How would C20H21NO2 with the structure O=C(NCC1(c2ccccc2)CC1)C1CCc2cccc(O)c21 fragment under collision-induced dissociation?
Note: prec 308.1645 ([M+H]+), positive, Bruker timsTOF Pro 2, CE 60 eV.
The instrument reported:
(77.0391, 33),(79.0548, 24),(91.0546, 100),(103.0547, 61),(105.0703, 95),(107.0498, 3),
(115.0548, 28),(116.0622, 19),(118.0657, 6),(119.0729, 9),(128.0622, 5),(129.0705, 8),
(131.0492, 6),(131.0860, 6),(132.0569, 3),(133.0653, 67)
CCS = 172.5
